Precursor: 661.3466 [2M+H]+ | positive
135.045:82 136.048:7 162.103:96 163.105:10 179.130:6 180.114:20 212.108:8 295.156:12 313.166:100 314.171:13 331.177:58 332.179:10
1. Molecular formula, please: C17H22N4O3
2. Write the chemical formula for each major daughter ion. 331.177 C17H23N4O3+, 313.166 C17H21N4O2+, 180.114 C9H14N3O+, 162.103 C9H12N3+, 135.045 C8H7O2+
3. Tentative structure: C1(CNC(=O)c2cccc(OC)c2)CC(c2nncn2C)CC1O
4. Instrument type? Bruker timsTOF Pro 2
5. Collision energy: 60 eV
6. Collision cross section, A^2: 244.2
